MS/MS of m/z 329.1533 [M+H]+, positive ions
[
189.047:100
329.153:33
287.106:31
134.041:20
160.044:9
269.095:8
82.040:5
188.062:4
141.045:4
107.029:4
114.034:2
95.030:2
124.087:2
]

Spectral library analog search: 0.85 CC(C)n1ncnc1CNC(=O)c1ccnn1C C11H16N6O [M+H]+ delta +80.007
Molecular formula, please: C16H17FN6O
Precursor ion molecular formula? C16H18FN6O+
What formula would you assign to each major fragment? 287.106 C13H12FN6O+, 269.095 C13H10FN6+, 189.047 C10H6FN2O+, 160.044 C9H5FN2+, 82.040 C3H4N3+
Q: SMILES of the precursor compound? CC(C)n1cnnc1CNC(=O)c1ccn(-c2cccc(F)c2)n1
Instrument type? Bruker timsTOF Pro 2
CE: 20/40/60 eV combined
Collision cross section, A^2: 183.6
